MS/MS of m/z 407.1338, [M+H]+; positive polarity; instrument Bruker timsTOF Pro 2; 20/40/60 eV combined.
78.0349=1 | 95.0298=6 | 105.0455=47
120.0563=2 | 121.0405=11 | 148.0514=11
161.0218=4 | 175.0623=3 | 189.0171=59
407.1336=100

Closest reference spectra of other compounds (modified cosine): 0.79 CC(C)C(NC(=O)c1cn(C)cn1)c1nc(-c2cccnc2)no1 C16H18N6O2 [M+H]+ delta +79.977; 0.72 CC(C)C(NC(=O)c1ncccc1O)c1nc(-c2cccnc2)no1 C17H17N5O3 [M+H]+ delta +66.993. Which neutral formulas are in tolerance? C19H17F3N4O3 (+3.1 ppm), C17H22N6O2S2 (+4.8 ppm), C13H23ClN8O3S (-9.1 ppm); 179 CHNOPSFCl formulas within 10 ppm. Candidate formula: C19H17F3N4O3. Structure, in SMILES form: CC(C)C(NC(=O)c1ccc(OC(F)(F)F)cc1)c1nc(-c2ccncc2)no1. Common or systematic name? N-{2-methyl-1-[3-(pyridin-4-yl)-1,2,4-oxadiazol-5-yl]propyl}-4-(trifluoromethoxy)benzamide.
